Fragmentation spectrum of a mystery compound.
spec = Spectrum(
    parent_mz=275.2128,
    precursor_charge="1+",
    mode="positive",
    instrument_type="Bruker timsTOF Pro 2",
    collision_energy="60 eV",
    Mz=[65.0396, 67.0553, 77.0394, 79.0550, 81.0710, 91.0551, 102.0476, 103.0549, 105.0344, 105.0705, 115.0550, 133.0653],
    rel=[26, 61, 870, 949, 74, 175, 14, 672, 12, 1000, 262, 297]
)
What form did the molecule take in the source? [M+H]+
Neutral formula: C17H26N2O
What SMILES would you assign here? CCc1ccccc1C(=O)NCC1CCC(CN)CC1
